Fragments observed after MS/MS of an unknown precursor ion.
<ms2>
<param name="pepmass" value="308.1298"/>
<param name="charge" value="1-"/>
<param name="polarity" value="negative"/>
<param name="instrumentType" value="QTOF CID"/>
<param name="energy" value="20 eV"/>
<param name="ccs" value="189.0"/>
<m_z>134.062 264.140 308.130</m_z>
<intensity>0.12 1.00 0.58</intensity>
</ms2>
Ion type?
[M-H]-
Neutral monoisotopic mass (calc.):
309.1365
What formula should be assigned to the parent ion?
C19H18NO3-
Assign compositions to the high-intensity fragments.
264.140 C18H18NO-, 134.062 C8H8NO-
Assign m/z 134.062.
C8H8NO-
Losses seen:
CO2 (carbon dioxide) to 264.140
Give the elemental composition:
C19H19NO3
Unsaturation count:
11
What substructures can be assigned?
carboxylic acid, amide, benzene ring
In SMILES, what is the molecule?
N(C)(C(=O)c1ccc(C(=O)O)cc1)C1CCc2ccccc2C1
